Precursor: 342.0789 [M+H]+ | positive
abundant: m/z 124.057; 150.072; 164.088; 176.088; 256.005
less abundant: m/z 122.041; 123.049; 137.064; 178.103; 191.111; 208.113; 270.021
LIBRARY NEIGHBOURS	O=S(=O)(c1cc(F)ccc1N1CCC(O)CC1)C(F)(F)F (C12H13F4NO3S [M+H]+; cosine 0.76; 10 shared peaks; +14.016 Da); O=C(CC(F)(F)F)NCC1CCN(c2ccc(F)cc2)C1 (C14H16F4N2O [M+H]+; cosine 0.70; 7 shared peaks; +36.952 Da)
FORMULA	C13H15F4NO3S
PRECURSOR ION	C13H16F4NO3S+
SMILES	O=S(=O)(c1cc(F)ccc1N1CCCC(CO)C1)C(F)(F)F
INSTRUMENT	Bruker timsTOF Pro 2
COLLISION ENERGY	40 eV
CCS	162.3
